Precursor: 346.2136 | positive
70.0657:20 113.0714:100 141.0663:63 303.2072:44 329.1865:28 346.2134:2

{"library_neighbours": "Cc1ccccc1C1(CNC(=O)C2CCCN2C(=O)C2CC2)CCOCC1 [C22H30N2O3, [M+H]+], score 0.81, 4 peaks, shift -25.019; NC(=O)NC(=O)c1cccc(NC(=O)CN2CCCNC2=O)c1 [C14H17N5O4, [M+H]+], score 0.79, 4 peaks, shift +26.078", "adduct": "[M+H]+", "neutral_mass": "345.2052", "candidate_formulas": "C12H27N9OS (+1.1 ppm), C18H32ClNO3 (-2.2 ppm), C19H27N3O3 (+3.1 ppm), C14H25F2N7O (-7.4 ppm); 26 CHNOPSFCl formulas within 10 ppm", "formula": "C19H27N3O3", "fragments": "329.1865 C19H25N2O3+; 303.2072 C18H27N2O2+; 141.0663 C6H9N2O2+; 113.0714 C5H9N2O+; 70.0657 C4H8N+", "smiles": "NC(=O)N1CCCC1C(=O)Nc1ccc(OCC2CCCCC2)cc1", "name": "(2S)-N2-[4-(cyclohexylmethoxy)phenyl]pyrrolidine-1,2-dicarboxamide", "instrument": "Bruker timsTOF Pro 2", "collision_energy": "20 eV", "ccs": "288.9"}
